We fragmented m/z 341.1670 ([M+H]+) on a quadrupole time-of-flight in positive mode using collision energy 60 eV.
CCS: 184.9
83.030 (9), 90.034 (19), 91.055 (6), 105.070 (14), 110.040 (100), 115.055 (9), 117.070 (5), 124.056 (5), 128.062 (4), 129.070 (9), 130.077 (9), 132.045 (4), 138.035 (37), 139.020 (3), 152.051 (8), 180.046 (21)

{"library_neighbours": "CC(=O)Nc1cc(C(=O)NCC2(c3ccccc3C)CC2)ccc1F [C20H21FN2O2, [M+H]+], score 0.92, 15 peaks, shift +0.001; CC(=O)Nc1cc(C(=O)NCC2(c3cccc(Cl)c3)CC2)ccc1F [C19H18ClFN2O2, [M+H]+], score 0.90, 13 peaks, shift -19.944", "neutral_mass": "340.1587", "candidate_formulas": "C18H26FO3P (-1.9 ppm), C20H21FN2O2 (+3.0 ppm), C12H26ClFN6S (-4.4 ppm); 45 CHNOPSFCl formulas within 10 ppm", "formula": "C20H21FN2O2", "precursor_ion": "C20H22FN2O2+", "rdbe": "11", "smiles": "CC(=O)Nc1cc(C(=O)N2CCC(c3ccccc3C)C2)ccc1F", "name": "N-{2-fluoro-5-[3-(2-methylphenyl)pyrrolidine-1-carbonyl]phenyl}acetamide"}
